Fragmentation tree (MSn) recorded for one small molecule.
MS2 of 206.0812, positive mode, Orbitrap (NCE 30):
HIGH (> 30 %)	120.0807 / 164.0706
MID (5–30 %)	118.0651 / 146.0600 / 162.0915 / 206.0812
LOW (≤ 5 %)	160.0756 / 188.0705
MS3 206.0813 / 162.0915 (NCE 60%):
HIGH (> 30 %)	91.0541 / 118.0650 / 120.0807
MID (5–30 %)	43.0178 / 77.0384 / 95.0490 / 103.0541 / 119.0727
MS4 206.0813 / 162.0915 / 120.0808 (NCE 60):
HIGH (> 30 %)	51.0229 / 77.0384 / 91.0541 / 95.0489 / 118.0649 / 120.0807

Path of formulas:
C11H12NO3+, minus CO2 gives C10H12NO+, minus C2H2O gives C8H10N+
So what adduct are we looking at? [M+H]+. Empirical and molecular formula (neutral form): C11H11NO3. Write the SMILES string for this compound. CC(=O)N1CCc2cc(C(=O)O)ccc21. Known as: 1-acetylindoline-5-carboxylic acid.
